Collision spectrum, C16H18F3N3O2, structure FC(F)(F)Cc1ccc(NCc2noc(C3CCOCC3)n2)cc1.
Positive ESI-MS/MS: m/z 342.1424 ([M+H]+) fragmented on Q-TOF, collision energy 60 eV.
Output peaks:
strong (>30%): 130.0526 [C8H6N2+] 146.0717 [C8H8N3+] 147.0787 201.0638
medium (5-30%): 103.0417 [C7H5N+] 109.0448 119.0605 [C7H7N2+] 129.0452 144.0685 159.0417 [C8H6F3+] 181.0577 186.0533 [C9H7F3N+] 187.0511 188.0687 [C9H9F3N+] 193.0572 213.0635
